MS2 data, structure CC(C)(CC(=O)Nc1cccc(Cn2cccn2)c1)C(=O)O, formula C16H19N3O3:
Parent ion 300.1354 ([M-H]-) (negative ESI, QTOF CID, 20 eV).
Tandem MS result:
Ion m/z	83.051	109.030	127.040	172.088	256.145	267.101	282.125	300.136
rel. int.	3	2	67	100	19	3	41	75
annotation	C5H7O-	C6H5O2-	C6H7O3-	C10H10N3-	C15H18N3O-	C15H13N3O2-	C16H16N3O2-	C16H18N3O3-
CCS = 178.6
